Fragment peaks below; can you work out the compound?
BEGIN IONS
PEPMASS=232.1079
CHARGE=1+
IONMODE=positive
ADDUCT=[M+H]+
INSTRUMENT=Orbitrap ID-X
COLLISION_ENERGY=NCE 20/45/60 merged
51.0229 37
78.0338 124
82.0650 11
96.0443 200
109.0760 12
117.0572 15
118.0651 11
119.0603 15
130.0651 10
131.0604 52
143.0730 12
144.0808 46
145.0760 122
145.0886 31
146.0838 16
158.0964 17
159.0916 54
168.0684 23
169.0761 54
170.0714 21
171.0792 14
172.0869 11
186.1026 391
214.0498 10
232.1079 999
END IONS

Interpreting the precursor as [M+H]+ gives M = 232.1079 - 1.0073, i.e. 231.1006 Da.
5 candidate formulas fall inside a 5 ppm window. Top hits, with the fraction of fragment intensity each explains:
C12H13N3O2 -0.7 ppm, 99%
C9H17ClF3N +2.0 ppm, 0%
C7H14ClN7 +3.0 ppm, 14%
C7H16F3N3S -4.7 ppm, 0%
C7H13F4N3O +5.0 ppm, 4%
m/z 186.1026 -> C11H12N3+ (from C12H13N3O2); no match within C7H14ClN7.
Fragment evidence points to C12H13N3O2; deviation -0.7 ppm, 8 rings plus double bonds.
Fragment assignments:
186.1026 C11H12N3+, loss of formic acid (or H2O + CO) (CH2O2)
169.0761 C11H9N2+, loss of CH5NO2
78.0338 C5H4N+, loss of C7H10N2O2
Structural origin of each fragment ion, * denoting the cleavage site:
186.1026 *Cc1c(C)nn(-c2ccccn2)c1C
78.0338 *c1ccccn1
The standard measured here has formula C12H13N3O2 and structure Cc1nn(-c2ccccn2)c(C)c1CC(=O)O.
